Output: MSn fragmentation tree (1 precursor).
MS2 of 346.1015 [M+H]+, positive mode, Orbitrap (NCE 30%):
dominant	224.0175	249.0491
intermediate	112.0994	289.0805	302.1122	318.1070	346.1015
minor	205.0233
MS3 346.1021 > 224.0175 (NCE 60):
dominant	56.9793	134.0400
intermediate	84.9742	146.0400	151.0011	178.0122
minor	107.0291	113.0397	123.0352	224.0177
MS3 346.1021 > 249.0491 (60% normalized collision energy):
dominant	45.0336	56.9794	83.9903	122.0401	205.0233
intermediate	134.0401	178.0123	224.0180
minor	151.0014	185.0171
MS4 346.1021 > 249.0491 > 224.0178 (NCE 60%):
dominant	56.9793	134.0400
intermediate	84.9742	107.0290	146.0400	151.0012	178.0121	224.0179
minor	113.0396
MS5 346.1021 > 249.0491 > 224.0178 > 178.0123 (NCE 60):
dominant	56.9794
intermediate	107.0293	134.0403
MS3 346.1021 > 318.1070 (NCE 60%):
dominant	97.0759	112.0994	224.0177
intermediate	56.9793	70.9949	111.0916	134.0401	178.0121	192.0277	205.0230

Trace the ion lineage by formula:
C17H17FN3O2S+ -(C5H7NO)-> C12H10FN2OS+
C17H17FN3O2S+ -(CO)-> C16H17FN3OS+
1. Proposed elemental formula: C17H16FN3O2S
2. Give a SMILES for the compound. O=C(c1csc(-c2ccc(F)cc2)n1)N1CCN(C2CC2)C(=O)C1
